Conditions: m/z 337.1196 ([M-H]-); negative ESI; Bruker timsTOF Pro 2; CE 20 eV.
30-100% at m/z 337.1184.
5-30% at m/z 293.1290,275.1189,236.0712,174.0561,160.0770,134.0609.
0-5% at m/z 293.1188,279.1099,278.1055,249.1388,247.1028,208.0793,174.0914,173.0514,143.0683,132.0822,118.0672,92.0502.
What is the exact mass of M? 338.1267. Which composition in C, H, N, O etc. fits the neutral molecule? C19H18N2O4. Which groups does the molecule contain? carboxylic acid; amide; lactam; benzene ring. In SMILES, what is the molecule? CN(C(=O)c1cccc(C(=O)O)c1)C1CCN(c2ccccc2)C1=O. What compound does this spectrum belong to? 3-[methyl(2-oxo-1-phenylpyrrolidin-3-yl)carbamoyl]benzoic acid.
